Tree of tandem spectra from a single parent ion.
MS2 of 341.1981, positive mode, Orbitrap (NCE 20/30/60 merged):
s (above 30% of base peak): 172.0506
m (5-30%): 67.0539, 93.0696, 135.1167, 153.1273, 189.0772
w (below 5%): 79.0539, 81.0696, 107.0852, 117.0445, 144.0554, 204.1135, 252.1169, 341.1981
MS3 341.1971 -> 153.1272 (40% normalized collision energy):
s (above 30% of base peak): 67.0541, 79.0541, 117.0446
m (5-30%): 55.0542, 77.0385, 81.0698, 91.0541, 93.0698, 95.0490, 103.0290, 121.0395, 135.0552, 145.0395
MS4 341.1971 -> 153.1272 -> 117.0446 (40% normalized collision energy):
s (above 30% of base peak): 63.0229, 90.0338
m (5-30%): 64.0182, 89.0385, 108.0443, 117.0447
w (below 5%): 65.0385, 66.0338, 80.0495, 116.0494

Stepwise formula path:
C19H25N4O2+ -(C9H8N4O)-> C10H17O+
ADDUCT: [M+H]+
FORMULA: C19H24N4O2
SMILES: O=C(NC1CCOC2(CCCCC2)C1)c1cccnc1-n1cccn1
